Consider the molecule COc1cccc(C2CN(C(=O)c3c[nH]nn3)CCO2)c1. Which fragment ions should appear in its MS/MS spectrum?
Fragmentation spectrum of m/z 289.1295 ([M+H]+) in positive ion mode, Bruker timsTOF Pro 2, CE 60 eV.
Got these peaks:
strong (>30%): 91.0548 [C7H7+] 96.0197 [C3H2N3O+] 102.0466 [C8H6+] 115.0546 [C9H7+] 130.0655 [C9H8N+]
medium (5-30%): 77.0391 [C6H5+] 103.0542 [C8H7+] 117.0576 [C8H7N+] 118.0654 [C8H8N+] 121.0652 [C8H9O+] 131.0731 [C9H9N+] 146.0603 [C9H8NO+]
Collision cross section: 243.8
